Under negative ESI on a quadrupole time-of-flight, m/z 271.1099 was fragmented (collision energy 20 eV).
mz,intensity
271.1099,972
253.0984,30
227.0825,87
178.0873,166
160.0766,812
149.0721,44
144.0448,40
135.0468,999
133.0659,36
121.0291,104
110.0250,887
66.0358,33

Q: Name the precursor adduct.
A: [M-H]-
Q: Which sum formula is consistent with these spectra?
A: C15H16N2O3
Q: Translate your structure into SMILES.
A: O=C(c1ccc[nH]1)N1CCOC(c2cccc(O)c2)C1
